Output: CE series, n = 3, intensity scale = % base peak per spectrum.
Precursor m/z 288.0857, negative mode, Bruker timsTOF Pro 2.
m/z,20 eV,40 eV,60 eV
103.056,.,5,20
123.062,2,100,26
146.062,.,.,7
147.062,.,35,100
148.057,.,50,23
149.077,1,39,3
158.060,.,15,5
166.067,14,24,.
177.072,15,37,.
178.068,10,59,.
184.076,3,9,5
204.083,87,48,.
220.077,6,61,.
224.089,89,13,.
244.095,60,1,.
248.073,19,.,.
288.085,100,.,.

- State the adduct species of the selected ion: [M-H]-
- Which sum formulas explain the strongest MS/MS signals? 248.073 C13H11FNO3-, 244.095 C12H13F3NO-, 224.089 C12H12F2NO-, 220.077 C12H11FNO2-, 204.083 C12H11FNO-, 178.068 C10H9FNO-, 177.072 C11H10FO-, 166.067 C9H9FNO-
- What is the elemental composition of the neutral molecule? C13H14F3NO3
- Inferred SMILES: Cc1cc(C(=O)NC(CC(F)F)C(=O)O)cc(C)c1F
